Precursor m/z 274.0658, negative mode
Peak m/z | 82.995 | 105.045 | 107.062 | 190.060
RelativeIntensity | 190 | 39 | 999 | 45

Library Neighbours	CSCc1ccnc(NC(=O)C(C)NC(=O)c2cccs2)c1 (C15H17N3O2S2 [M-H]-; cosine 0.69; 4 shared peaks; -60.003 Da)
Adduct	[M-H]-
Candidate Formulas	C13H13N3O2S (+0.8 ppm), C7H16Cl2FN5O (+5.4 ppm), C18H10FNO (-5.7 ppm), C10H12ClF2N5 (-6.7 ppm); 35 CHNOPSFCl formulas within 10 ppm
Formula	C13H13N3O2S
Fragments	190.060 C9H8N3O2-, 107.062 C6H7N2-, 82.995 C4H3S-
Rdbe	9
Smiles	Cc1ccnc(NC(=O)CNC(=O)c2cccs2)c1
Instrument	Bruker timsTOF Pro 2
Collision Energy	40 eV
Ccs	167.7
